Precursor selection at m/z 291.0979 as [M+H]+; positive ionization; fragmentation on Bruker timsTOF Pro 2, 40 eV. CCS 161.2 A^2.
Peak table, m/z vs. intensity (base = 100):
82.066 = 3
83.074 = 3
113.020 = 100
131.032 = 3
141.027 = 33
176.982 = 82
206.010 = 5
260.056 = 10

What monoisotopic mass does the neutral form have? 290.0901. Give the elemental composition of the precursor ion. C12H17F2N2O2S+. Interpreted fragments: 260.056 C11H12F2NO2S+, 176.982 C6H3F2O2S+, 113.020 C6H3F2+. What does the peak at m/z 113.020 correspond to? C6H3F2+. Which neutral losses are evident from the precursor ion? CH5N (methylamine) to 260.056. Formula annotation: C12H16F2N2O2S. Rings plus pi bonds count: 5. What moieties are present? secondary amine; sulfonamide; benzene ring; piperidine; aryl fluoride. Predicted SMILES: CNC1CCCN(S(=O)(=O)c2ccc(F)c(F)c2)C1.
